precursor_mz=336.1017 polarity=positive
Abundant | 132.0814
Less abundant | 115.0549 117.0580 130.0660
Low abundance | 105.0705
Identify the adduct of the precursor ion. [M+H]+. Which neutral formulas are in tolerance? C15H17N3O4S (+1.3 ppm), C10H12F3N7O3 (-2.8 ppm), C17H18ClNO4 (+5.9 ppm), C18H19ClFNS (+10.0 ppm); 75 CHNOPSFCl formulas within 10 ppm. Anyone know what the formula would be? C15H17N3O4S. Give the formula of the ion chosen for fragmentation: C15H18N3O4S+. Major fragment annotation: 132.0814 C9H10N+, 130.0660 C9H8N+, 117.0580 C8H7N+. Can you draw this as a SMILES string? Cc1nc(S(=O)(=O)N2CCC(C(=O)O)c3ccccc32)cn1C. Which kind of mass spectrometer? Bruker timsTOF Pro 2. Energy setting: 60 eV. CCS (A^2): 167.8.
